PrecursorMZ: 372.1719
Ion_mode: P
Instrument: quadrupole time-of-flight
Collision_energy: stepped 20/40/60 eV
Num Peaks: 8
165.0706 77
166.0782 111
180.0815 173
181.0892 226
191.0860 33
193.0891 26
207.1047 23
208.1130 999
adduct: [M+H]+
neutral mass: 371.1634
precursor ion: C23H22N3O2+
fragments: 208.1130 C15H14N+; 191.0860 C15H11+; 181.0892 C13H11N+; 180.0815 C13H10N+; 166.0782 C13H10+; 165.0706 C13H9+
formula: C23H21N3O2
smiles: CC(Nc1ccc2c(c1)Cc1ccccc1-2)C(=O)Nc1ccc(C(N)=O)cc1
name: 4-{2-[(9H-fluoren-2-yl)amino]propanamido}benzamide
